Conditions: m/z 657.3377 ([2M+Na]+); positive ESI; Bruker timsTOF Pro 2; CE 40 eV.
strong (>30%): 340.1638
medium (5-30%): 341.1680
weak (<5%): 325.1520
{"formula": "C17H23N3O3", "fragments": "340.1638 C17H23N3NaO3+"}
